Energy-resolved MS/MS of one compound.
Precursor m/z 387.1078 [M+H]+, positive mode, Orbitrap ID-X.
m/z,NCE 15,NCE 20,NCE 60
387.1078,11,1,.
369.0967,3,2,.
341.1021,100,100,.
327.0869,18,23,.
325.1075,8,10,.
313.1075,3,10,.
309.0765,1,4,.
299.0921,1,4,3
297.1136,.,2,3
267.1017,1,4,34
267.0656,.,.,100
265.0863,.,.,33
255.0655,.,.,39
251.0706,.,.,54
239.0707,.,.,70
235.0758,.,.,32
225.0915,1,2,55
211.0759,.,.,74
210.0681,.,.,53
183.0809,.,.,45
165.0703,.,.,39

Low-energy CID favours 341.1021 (C19H17O6+), whereas high-energy CID favours 267.0656 (C16H11O4+).
What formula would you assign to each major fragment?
341.1021 C19H17O6+; 327.0869 C18H15O6+; 267.1017 C17H15O3+; 267.0656 C16H11O4+; 265.0863 C17H13O3+; 255.0655 C15H11O4+; 251.0706 C16H11O3+; 239.0707 C15H11O3+
MolecularFormula:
C20H18O8
Which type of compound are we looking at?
Biphenyls and derivatives
What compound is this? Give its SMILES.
COc1c(C2=CC(=O)CC(OC)C(=O)O2)cc(O)c(-c2ccc(O)cc2)c1O
Putative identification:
7-[3,5-dihydroxy-4-(4-hydroxyphenyl)-2-methoxyphenyl]-3-methoxy-3,4-dihydrooxepine-2,5-dione
